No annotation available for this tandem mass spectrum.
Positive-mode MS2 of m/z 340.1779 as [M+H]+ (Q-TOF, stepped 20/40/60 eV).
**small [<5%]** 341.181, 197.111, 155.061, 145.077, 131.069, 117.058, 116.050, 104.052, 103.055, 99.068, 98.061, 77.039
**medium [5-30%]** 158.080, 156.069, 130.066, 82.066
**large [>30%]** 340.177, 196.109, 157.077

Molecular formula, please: C18H21N5O2
Structure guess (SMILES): Cn1cc(OC2CN(Cc3nccn3-c3ccccc3)CC2O)cn1
